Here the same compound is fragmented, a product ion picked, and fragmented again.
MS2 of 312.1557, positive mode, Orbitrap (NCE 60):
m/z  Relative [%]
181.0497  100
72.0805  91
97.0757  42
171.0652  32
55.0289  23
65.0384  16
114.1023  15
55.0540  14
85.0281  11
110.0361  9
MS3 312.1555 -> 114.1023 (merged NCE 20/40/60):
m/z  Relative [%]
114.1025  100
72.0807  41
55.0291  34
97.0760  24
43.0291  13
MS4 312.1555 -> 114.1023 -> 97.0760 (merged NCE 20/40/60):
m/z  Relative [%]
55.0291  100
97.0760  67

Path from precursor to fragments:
C14H22N3O5+ -(C9H10O5)-> C5H12N3+ -(H3N)-> C5H9N2+
1. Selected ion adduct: [M+H]+
2. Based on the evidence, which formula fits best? C14H21N3O5
3. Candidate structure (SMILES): COc1cc(C(=O)OCCCCN=C(N)N)cc(OC)c1O
4. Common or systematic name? Leonurine
5. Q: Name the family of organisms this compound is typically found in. Lamiaceae
